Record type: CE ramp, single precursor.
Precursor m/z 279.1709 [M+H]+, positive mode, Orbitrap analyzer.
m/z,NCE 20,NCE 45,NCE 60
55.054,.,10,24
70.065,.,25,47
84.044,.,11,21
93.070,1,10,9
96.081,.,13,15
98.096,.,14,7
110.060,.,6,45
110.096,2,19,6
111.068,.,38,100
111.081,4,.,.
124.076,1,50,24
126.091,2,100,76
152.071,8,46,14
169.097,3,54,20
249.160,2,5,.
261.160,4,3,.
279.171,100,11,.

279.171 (C15H23N2O3+) rules the low-energy spectrum, and 111.068 (C6H9NO+) rules the high-energy one.
{"fragments": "169.097 C8H13N2O2+; 152.071 C8H10NO2+; 126.091 C7H12NO+; 124.076 C7H10NO+; 111.068 C6H9NO+; 110.096 C7H12N+; 110.060 C6H8NO+; 98.096 C6H12N+", "formula": "C15H22N2O3", "smiles": "C1(C2CC2)OCCC1NC(=O)c1oc(C(C)C)nc1C"}
